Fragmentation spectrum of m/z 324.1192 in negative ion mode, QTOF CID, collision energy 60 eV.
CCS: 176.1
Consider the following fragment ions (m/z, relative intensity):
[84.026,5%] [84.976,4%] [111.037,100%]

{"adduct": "[M-H]-", "formula": "C15H20FN3O2S", "groups": "amide, thioether, pyridine, aryl fluoride", "smiles": "CC(C)(C)CC(=O)N1CSCC1C(=O)Nc1ccc(F)cn1"}
